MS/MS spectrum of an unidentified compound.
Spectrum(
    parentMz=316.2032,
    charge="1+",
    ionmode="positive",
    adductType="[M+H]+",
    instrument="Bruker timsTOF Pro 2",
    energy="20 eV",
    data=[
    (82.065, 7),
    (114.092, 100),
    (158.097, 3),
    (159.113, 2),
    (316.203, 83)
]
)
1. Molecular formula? C18H25N3O2
2. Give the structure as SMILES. COC1CC(C(=O)NCCc2c[nH]c3cccc(C)c23)N(C)C1
3. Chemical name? (2S,4S)-4-methoxy-1-methyl-N-[2-(4-methyl-1H-indol-3-yl)ethyl]pyrrolidine-2-carboxamide
